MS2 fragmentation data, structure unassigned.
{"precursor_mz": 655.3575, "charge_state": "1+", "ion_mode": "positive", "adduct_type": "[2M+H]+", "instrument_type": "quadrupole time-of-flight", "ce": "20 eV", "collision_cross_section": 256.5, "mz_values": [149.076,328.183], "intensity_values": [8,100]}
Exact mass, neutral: 327.1747
Best-matching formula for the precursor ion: C38H45F2N6O2+
Formula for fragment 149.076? C10H10F+
From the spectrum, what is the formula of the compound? C19H22FN3O
Anyone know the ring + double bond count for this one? 10
What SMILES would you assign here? CN(C(=O)C1CCCc2[nH]ncc21)C(c1ccc(F)cc1)C1CC1
Best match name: N-[cyclopropyl(4-fluorophenyl)methyl]-N-methyl-4,5,6,7-tetrahydro-1H-indazole-4-carboxamide
